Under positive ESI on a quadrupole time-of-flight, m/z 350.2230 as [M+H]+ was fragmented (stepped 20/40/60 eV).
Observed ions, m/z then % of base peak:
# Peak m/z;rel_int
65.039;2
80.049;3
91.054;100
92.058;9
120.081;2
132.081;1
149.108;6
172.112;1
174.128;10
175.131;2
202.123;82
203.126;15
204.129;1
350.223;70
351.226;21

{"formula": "C22H27N3O", "smiles": "O=C(C1CCN(Cc2ccccc2)CC1)N1CCCC1c1ccccn1", "name": "2-[1-(1-benzylpiperidine-4-carbonyl)pyrrolidin-2-yl]pyridine"}
